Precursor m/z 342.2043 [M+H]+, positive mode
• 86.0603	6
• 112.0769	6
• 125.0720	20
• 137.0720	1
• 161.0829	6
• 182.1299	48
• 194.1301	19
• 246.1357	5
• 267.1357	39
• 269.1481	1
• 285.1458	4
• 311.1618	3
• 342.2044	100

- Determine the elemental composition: C17H23N7O
- Number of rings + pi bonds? 10
- Structure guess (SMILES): Cc1nnc(NCC2OCCN(C)C2c2ccnn2C)c(C#N)c1C
- MS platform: Bruker timsTOF Pro 2
- Collision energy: 20 eV
- CCS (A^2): 182.2
